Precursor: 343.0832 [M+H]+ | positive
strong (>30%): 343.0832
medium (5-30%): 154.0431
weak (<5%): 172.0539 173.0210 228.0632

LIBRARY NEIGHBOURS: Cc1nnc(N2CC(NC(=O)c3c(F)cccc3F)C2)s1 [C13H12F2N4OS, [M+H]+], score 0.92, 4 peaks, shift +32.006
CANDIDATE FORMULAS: C14H13F3N4OS (-0.9 ppm), C16H11FN4O4 (-1.5 ppm), C9H17ClFN6O3P (-3.8 ppm); 52 CHNOPSFCl formulas within 5 ppm
FORMULA: C14H13F3N4OS
FRAGMENTS: 173.0210 C8H4F3O+; 154.0431 C6H8N3S+
SMILES: Cc1nnc(N2CC(NC(=O)c3ccccc3C(F)(F)F)C2)s1
INSTRUMENT: Orbitrap ID-X
COLLISION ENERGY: NCE 20
